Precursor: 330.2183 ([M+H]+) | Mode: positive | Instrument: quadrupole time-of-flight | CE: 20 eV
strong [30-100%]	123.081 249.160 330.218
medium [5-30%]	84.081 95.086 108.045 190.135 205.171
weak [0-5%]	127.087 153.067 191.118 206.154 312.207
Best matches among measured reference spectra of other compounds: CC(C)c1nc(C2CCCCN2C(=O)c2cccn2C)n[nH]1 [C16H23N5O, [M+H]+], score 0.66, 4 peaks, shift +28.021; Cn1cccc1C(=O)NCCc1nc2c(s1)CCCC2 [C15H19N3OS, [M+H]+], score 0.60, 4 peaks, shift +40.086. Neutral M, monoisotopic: 329.2103. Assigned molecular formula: C19H27N3O2. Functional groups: amide; pyrrolidine. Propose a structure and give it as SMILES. C12CCCCC1(C(=O)N1CCCC1CNC(=O)c1cccn1C)C2. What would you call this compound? N-[(1-{bicyclo[4.1.0]heptane-1-carbonyl}pyrrolidin-2-yl)methyl]-1-methyl-1H-pyrrole-2-carboxamide.
